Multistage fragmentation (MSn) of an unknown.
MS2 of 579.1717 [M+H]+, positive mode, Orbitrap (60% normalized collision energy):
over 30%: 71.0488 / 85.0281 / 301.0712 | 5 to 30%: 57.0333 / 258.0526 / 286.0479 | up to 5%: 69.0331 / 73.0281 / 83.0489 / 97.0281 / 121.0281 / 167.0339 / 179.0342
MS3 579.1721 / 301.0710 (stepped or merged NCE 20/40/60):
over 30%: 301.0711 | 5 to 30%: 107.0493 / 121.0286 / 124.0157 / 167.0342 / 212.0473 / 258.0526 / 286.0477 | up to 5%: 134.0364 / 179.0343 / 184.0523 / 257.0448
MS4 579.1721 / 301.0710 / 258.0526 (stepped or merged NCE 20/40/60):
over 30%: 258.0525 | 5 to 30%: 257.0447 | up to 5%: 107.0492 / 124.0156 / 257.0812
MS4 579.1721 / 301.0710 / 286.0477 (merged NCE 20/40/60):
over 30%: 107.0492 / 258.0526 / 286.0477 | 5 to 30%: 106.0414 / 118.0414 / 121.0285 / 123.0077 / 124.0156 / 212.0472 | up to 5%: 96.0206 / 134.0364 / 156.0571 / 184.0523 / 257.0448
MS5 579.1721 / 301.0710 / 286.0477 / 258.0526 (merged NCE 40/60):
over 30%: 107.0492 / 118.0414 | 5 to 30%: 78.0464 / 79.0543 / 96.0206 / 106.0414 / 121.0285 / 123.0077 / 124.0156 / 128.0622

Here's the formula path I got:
C27H31O14+, minus C11H18O8 gives C16H13O6+, minus C2H3O gives C14H10O5+
C27H31O14+, minus C11H18O8 gives C16H13O6+, minus CH3 gives C15H10O6+, minus CO gives C14H10O5+
What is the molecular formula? C27H30O14. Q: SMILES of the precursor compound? COc1cc(O)c2c(=O)c(OC3OC(CO)C(O)C3OC3OC(C)C(O)C(O)C3O)c(-c3ccc(O)cc3)oc2c1.
